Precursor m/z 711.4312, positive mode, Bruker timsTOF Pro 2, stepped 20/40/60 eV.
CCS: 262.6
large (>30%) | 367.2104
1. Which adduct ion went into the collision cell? [2M+Na]+
2. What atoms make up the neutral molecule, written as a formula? C19H28N4O2
3. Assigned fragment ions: 367.2104 C19H28N4NaO2+
4. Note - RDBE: 8
